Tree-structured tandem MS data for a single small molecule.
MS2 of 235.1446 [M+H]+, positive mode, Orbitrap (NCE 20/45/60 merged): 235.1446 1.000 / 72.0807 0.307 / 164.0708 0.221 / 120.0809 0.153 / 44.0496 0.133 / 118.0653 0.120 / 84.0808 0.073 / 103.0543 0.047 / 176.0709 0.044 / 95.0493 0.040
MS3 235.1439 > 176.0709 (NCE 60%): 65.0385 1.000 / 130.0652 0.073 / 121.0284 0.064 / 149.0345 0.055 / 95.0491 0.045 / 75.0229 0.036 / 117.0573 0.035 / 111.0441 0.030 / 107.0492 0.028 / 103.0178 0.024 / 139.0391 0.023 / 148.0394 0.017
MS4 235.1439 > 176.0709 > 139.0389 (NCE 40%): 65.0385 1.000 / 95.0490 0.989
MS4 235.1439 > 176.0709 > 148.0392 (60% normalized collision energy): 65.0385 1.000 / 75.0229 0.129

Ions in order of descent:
C13H19N2O2+ -(C3H9N)-> C10H10NO2+ -(C2H4)-> C8H6NO2+
- What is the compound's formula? C13H18N2O2
- What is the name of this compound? 4-(4-ETHYLPIPERAZIN-1-YL)BENZOIC ACID
- Compound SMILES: CCN1CCN(c2ccc(C(=O)O)cc2)CC1
